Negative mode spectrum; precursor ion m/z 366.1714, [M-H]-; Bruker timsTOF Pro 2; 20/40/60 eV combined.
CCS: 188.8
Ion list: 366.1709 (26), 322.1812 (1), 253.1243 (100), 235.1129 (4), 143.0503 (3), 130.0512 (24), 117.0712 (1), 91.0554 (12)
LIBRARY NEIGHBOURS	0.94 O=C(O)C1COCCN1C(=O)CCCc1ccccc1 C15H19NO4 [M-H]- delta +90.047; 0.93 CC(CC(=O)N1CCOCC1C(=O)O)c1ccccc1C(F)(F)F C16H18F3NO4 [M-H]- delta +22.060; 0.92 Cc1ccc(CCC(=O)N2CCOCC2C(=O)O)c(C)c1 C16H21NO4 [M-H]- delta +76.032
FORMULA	C22H25NO4
SMILES	O=C(O)C1COCCN1C(=O)CC(Cc1ccccc1)Cc1ccccc1
